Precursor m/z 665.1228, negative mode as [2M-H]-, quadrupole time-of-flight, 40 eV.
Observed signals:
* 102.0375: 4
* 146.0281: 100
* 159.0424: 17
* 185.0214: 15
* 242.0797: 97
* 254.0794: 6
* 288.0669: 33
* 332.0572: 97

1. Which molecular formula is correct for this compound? C14H14F3NO3S
2. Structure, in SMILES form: O=C(Cc1ccc(C(F)(F)F)cc1)NC1(C(=O)O)CCSC1
